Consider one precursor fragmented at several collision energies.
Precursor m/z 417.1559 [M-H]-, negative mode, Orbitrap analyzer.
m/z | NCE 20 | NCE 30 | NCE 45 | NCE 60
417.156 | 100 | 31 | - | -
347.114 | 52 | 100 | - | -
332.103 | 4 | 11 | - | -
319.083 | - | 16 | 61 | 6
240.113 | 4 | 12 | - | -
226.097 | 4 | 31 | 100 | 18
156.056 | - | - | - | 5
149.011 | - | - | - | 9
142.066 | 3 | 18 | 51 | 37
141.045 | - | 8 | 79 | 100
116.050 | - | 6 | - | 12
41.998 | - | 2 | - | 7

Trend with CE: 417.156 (C23H21N4O4-) dominant early, 141.045 (C9H5N2-) dominant late.
Which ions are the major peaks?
347.114 C19H15N4O3-; 319.083 C17H11N4O3-; 240.113 C14H14N3O-; 226.097 C13H12N3O-; 142.066 C10H8N-; 141.045 C9H5N2-; 116.050 C8H6N-
Molecular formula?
C23H22N4O4
2D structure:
CCCc1nnc(-c2cc3ccccc3n2CC(=O)Nc2ccc3c(c2)OCCO3)o1
